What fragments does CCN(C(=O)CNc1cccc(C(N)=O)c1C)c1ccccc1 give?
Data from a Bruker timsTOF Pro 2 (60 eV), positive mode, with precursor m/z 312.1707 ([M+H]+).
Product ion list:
- 77.0388;23.3
- 91.0545;99.0
- 93.0575;57.9
- 93.0698;7.5
- 94.0651;23.8
- 103.0540;11.1
- 106.0652;11.5
- 117.0576;25.2
- 118.0653;100.0
- 120.0811;67.2
- 145.0769;6.3
- 148.0634;14.5
Ion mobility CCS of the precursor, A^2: 178.8
